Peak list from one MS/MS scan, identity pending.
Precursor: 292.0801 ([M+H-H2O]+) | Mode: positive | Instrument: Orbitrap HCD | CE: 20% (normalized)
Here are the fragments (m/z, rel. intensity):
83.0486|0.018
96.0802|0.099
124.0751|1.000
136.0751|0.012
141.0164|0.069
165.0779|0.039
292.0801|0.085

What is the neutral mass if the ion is [M+H-H2O]+? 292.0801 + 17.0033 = 309.0834 Da.
Accurate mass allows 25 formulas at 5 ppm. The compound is C15H16FNO3S (-0.3 ppm, 8 rings plus double bonds).
Peak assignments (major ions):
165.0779 C9H11NO2+, loss of C6H4FS
141.0164 C7H6FS+, loss of C8H9NO2
124.0751 C7H10NO+, loss of C8H5FOS
96.0802 C6H10N+, loss of C9H5FO2S
Matched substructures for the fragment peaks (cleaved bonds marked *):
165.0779 *CC(=O)NCC(*)(C)c1ccco1
141.0164 *CSc1ccc(F)cc1
124.0751 *NCC(*)(C)c1ccco1
These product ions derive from CC(O)(CNC(=O)CSc1ccc(F)cc1)c1ccco1, molecular formula C15H16FNO3S.
